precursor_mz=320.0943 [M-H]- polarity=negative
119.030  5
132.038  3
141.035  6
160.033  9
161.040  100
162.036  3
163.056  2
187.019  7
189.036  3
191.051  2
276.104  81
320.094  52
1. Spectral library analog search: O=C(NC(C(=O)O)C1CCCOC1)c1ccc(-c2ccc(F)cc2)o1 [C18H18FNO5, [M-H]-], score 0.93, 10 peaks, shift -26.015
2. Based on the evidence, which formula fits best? C16H16FNO5
3. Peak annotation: 276.104 C15H15FNO3-, 161.040 C10H6FO-, 160.033 C10H5FO-
4. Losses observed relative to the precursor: CO2 (carbon dioxide) to 276.104
5. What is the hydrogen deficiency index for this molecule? 9
6. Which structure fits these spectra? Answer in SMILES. COCCC(NC(=O)c1ccc(-c2ccc(F)cc2)o1)C(=O)O
7. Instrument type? Bruker timsTOF Pro 2
8. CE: 20/40/60 eV combined
9. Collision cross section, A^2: 181.8
